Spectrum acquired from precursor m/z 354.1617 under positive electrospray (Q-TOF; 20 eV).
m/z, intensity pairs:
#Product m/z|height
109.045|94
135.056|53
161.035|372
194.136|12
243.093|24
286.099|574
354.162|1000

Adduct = [M+H]+
Formula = C20H20FN3O2
Fragments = 286.099 C15H13FN3O2+; 161.035 C8H5N2O2+; 135.056 C7H7N2O+; 109.045 C7H6F+
Smiles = O=C(c1ccc2[nH]c(=O)[nH]c2c1)N(Cc1cccc(F)c1)C1CCCC1
